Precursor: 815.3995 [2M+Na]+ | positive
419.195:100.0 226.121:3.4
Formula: C23H28N2O4. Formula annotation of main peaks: 419.195 C23H28N2NaO4+; 226.121 C13H17NNaO+. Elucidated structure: C12CCCN(C(=O)NCCOc3ccc(OC)cc3)C1CC(c1ccccc1)O2. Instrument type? Bruker timsTOF Pro 2. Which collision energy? 20/40/60 eV combined. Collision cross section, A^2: 282.6.
